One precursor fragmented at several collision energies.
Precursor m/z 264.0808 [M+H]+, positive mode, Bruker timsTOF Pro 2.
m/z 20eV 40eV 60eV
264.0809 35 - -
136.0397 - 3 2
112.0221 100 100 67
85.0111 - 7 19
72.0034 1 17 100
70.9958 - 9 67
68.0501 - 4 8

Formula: C12H13N3O2S
Smiles: c1sc(CNC(=O)c2cc(C3CC3)on2)nc1C
